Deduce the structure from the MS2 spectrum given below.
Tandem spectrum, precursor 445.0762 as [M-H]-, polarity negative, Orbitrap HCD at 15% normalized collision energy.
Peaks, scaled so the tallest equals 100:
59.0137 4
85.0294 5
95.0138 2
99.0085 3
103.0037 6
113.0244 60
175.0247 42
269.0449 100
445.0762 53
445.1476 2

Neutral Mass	446.0849
Fragments	269.0449 C15H9O5-; 175.0247 C6H7O6-; 113.0244 C5H5O3-; 103.0037 C3H3O4-; 85.0294 C4H5O2-; 59.0137 C2H3O2-
Neutral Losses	C6H8O6 (an anhydro-hexuronic acid) to 269.0449
Formula	C21H18O11
Np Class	Shikimates and Phenylpropanoids / Flavonoids / Flavones
Smiles	O=C(O)C1OC(Oc2cc(O)c3c(=O)cc(-c4ccc(O)cc4)oc3c2)C(O)C(O)C1O
Name	apigenin-7-O-glucuronide
Reported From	Tanacetum parthenium, Scutellaria baicalensis, Scutellaria albida, Salvia fruticosa and 59 more
